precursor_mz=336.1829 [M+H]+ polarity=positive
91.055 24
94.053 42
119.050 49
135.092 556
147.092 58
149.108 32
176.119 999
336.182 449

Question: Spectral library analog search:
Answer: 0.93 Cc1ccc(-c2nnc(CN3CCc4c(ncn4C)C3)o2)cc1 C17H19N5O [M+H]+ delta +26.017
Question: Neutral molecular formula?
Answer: C19H21N5O
Question: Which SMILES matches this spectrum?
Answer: Cc1ccc(-c2nnc(CN3CCc4c(ncn4C4CC4)C3)o2)cc1
Question: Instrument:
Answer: Bruker timsTOF Pro 2
Question: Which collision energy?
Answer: 20/40/60 eV combined
Question: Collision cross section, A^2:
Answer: 176.5
